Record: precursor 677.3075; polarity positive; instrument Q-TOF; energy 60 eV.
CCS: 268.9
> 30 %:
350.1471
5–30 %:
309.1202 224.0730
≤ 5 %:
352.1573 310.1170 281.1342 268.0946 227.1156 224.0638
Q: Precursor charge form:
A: [2M+Na]+
Q: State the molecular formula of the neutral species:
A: C18H21N3O3
Q: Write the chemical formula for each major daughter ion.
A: 350.1471 C18H21N3NaO3+, 227.1156 C12H16N2NaO+
Q: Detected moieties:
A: amide, benzene ring
Q: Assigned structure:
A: c1(C)onc(C)c1N(C)C(=O)CNC(=O)c1ccc2c(c1)CCC2
